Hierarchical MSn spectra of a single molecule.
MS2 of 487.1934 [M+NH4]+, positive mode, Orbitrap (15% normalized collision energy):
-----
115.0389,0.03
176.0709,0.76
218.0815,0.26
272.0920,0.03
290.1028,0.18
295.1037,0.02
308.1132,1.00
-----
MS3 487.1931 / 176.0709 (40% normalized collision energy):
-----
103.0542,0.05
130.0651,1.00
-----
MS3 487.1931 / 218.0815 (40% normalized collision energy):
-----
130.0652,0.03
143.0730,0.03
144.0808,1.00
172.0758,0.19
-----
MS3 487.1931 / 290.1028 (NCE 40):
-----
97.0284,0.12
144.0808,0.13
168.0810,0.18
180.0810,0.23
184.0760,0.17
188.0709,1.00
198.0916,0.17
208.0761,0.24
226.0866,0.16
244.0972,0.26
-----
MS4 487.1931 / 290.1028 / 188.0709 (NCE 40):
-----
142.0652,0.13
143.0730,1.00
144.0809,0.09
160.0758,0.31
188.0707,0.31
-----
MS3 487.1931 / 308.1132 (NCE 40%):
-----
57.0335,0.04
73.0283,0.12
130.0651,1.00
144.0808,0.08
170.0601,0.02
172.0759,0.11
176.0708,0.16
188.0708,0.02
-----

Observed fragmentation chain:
C21H31N2O11+, minus C11H21NO9 gives C10H10NO2+
C21H31N2O11+, minus C9H19NO8 gives C12H12NO3+
C21H31N2O11+, minus C6H15NO6 gives C15H16NO5+, minus C4H6O3 gives C11H10NO2+
C21H31N2O11+, minus C6H13NO5 gives C15H18NO6+
Predicted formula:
C21H27NO11
Q: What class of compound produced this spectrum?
Indoles and derivatives / Indolyl carboxylic acids and derivatives
Proposed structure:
O=C(O)Cc1cn(C2OCC(O)C(O)C2OC2OC(CO)C(O)C(O)C2O)c2ccccc12
